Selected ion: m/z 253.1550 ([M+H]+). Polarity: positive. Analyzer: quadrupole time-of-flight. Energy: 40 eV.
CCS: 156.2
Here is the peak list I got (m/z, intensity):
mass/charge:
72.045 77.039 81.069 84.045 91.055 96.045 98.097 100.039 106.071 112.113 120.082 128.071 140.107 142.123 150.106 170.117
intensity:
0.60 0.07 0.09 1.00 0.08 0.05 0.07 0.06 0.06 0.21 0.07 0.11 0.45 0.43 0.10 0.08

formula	C13H20N2O3
groups	amide, lactam, morpholine
smiles	CC1(C2CC2)COCCN1C(=O)C1CCC(=O)N1
